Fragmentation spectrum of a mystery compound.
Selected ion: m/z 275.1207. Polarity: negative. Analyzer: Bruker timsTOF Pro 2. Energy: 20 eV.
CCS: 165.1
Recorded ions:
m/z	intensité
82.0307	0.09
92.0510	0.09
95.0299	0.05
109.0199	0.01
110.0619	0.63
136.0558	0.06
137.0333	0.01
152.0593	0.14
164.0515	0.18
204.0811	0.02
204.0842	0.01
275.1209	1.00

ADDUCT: [M-H]-
FORMULA: C15H17FN2O2
SMILES: CCc1noc(C)c1C(=O)NC(C)c1cccc(F)c1
